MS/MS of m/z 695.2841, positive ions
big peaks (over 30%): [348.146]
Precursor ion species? [2M+H]+
Exact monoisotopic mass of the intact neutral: 347.1382
MolecularFormula: C19H17N5O2
Main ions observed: 348.146 C19H18N5O2+
Assigned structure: Cc1cccc(-n2cc(C(=O)N3CCNC(=O)c4ccccc43)nn2)c1
Which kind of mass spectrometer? Bruker timsTOF Pro 2
CE: 20 eV
CCS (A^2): 253.3
